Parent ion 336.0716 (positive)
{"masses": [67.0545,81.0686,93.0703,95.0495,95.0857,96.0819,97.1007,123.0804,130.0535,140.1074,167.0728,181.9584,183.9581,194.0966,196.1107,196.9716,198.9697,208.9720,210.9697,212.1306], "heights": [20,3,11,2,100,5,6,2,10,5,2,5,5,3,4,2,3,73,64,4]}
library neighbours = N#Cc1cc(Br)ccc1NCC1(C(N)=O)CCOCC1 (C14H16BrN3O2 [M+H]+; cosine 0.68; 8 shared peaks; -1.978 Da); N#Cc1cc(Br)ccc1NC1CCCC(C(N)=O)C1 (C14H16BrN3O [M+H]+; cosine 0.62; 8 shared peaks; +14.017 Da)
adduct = [M+H]+
formula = C15H18BrN3O
fragments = 208.9720 C8H6BrN2+; 95.0857 C7H11+; 67.0545 C5H7+
smiles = N#Cc1cc(Br)ccc1NCC1CCC(C(N)=O)CC1
instrument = Bruker timsTOF Pro 2
collision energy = 40 eV
ccs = 169.6
